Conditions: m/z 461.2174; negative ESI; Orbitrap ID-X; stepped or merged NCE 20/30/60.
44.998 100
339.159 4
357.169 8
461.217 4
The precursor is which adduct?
[M+HCOO]-
Formula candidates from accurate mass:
C18H33FN6S2 (0.0 ppm), C18H25FN10O (-1.2 ppm), C24H32O6 (-1.7 ppm), C22H31F3O4 (+4.2 ppm), C17H29F5N4O2 (-4.5 ppm); 51 CHNOPSFCl formulas within 5 ppm
Which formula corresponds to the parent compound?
C24H32O6
Q: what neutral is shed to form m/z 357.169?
C4H8O3
Class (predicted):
Hydroxysteroids
Q: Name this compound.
Desonide
Give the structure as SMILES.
CC1(C)OC2CC3C4CCC5=CC(=O)C=CC5(C)C4C(O)CC3(C)C2(C(=O)CO)O1
